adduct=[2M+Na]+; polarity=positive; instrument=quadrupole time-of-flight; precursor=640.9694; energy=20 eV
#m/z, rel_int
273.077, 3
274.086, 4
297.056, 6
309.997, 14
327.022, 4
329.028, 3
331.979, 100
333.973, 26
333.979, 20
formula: C10H12ClNO4S2
